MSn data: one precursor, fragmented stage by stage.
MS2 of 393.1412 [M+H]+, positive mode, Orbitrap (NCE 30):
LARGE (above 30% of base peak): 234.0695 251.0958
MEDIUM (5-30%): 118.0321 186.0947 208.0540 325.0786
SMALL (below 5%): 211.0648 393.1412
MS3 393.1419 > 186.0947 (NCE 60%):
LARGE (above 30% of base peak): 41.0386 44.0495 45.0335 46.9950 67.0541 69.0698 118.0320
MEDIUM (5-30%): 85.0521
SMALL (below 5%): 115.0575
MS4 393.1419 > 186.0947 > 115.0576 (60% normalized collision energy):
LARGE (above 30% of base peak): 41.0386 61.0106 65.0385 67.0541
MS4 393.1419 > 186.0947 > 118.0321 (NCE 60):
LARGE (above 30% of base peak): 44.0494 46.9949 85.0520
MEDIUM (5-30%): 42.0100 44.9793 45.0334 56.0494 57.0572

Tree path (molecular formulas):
C18H25N4O2S2+ -(C9H9N3OS)-> C9H16NOS+ -(C3H5NO)-> C6H11S+
C18H25N4O2S2+ -(C9H9N3OS)-> C9H16NOS+ -(C5H8)-> C4H8NOS+
Q: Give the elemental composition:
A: C18H24N4O2S2
Q: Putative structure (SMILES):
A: C1(SCC(=O)NCCn2nc(-c3cccs3)n(C3CC3)c2=O)CCCC1
